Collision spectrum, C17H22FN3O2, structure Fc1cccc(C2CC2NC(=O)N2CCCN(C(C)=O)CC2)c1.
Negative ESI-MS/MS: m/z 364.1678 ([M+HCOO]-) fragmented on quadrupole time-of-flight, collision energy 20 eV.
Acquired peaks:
> 141.103=0.54 C7H13N2O-
> 176.052=0.23 C10H7FNO-
> 176.088=0.03
> 318.163=1.00 C17H21FN3O2-
